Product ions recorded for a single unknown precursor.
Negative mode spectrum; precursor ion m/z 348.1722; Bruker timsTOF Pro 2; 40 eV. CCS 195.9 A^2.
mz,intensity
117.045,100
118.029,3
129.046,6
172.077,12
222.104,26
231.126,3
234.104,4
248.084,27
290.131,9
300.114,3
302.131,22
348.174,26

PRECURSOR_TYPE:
[M-H]-
What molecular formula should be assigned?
C21H23N3O2
Putative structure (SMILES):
c1ccc2c(c1)ncn2Cc1cccc(NC(=O)C2(COCC)CC2)c1
